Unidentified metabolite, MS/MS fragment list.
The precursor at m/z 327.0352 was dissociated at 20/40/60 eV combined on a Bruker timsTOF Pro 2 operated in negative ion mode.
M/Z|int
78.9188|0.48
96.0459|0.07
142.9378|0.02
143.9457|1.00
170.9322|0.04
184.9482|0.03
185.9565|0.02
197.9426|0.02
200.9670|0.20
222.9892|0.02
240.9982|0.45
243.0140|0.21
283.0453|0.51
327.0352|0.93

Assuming [M-H]-, what neutral mass results? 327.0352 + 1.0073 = 328.0425 Da.
The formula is C13H17BrN2O3 (+0.7 ppm, RDBE 6).
Interpreting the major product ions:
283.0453 C12H16BrN2O-, loss of carbon dioxide (CO2)
243.0140 C9H12BrN2O-, loss of C4H4O2
240.9982 C9H10BrN2O-, loss of C4H6O2
200.9670 C6H6BrN2O-, loss of C7H10O2
170.9322 C5H2BrNO-, loss of C8H14NO2
143.9457 C4H3BrN-, loss of C9H13NO3
96.0459 C5H6NO-, loss of C8H10BrNO2
78.9188 Br-, loss of C13H16N2O3; bromide
Note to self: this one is CC(C)n1cc(Br)cc1C(=O)N(CC(=O)O)C1CC1, C13H17BrN2O3.
